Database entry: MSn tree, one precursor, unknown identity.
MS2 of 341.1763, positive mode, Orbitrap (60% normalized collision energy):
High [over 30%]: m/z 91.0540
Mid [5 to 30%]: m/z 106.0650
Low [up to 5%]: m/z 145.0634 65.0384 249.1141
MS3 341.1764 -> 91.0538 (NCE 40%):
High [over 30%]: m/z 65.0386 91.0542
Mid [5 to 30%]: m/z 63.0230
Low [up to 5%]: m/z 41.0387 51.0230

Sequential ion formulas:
C22H21N4+ -(C15H14N4)-> C7H7+
adduct: [M+H]+
formula: C22H20N4
class: Organoheterocyclic compounds > Diazanaphthalenes > Benzodiazines
smiles: c1ccc(CNc2nc(NCc3ccccc3)c3ccccc3n2)cc1
name: DBeQ
